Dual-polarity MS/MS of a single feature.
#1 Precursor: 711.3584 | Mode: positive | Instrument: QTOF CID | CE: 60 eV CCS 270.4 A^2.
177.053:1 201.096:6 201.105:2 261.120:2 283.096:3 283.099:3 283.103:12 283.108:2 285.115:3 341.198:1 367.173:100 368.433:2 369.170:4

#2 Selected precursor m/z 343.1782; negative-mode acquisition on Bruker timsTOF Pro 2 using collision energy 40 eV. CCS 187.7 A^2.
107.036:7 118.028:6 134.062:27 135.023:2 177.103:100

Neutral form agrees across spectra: 344.1846 from 711.3584 as [2M+Na]+, 344.1855 from 343.1782 as [M-H]-.
Q: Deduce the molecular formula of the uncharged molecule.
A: C18H24N4O3
Q: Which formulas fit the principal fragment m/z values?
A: from the [2M+Na]+ precursor, 367.173 C18H24N4NaO3+
Q: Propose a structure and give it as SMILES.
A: CC(C)c1noc(CCC(=O)N2CCN(c3ccccc3O)CC2)n1
